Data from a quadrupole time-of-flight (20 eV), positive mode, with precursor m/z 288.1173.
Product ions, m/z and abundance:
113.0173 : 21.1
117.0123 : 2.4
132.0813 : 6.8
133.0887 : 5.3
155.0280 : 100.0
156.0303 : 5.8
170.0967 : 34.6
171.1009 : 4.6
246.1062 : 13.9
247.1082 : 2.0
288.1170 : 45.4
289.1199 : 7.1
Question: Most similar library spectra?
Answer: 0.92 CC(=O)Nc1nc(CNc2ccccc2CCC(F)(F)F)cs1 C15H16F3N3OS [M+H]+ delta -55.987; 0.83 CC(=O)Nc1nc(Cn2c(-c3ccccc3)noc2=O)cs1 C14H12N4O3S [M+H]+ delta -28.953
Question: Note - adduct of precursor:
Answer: [M+H]+
Question: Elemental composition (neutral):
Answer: C15H17N3OS
Question: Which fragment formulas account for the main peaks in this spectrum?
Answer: 246.1062 C13H16N3S+; 155.0280 C6H7N2OS+; 133.0887 C9H11N+; 132.0813 C9H10N+; 113.0173 C4H5N2S+
Question: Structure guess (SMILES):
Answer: c12ccccc1N(Cc1csc(NC(C)=O)n1)CCC2
